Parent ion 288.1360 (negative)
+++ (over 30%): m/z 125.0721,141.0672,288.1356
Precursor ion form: [M-H-H2O]-. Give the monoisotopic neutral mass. 307.1532. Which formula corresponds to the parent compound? C15H21N3O4. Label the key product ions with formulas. 141.0672 C6H9N2O2-; 125.0721 C6H9N2O-. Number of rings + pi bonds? 7. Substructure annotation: amide; tertiary amine; pyridine; morpholine; pyrrolidine. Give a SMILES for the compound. C(C(=O)N1CC2OCCN(C)C2C1)n1c(C)cc(O)cc1=O. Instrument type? Bruker timsTOF Pro 2. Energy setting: 20 eV.
